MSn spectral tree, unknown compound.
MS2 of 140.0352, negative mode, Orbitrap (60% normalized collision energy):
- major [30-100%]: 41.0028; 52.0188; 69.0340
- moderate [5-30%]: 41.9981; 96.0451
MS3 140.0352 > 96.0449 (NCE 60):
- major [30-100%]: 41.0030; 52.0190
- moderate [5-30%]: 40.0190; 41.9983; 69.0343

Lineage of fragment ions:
C6H6NO3- -(CO2)-> C5H6NO-
Adduct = [M-H]-
Formula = C6H7NO3
Smiles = CCc1ncoc1C(=O)O
Name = 4-ETHYL-1,3-OXAZOLE-5-CARBOXYLIC ACID
